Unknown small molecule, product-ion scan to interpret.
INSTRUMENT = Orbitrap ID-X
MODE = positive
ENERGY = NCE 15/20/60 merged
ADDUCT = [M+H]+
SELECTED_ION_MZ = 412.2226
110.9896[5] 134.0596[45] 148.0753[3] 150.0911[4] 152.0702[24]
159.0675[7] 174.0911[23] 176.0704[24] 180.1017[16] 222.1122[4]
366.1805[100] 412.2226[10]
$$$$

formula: C23H29N3O4
name: ETHYL 5-(2-{[2-(5-METHOXY-1H-INDOL-3-YL)ETHYL]CARBAMOYL}ETHYL)-2,4-DIMETHYL-1H-PYRROLE-3-CARBOXYLATE
smiles: CCOC(=O)c1c(C)[nH]c(CCC(=O)NCCc2c[nH]c3ccc(OC)cc23)c1C
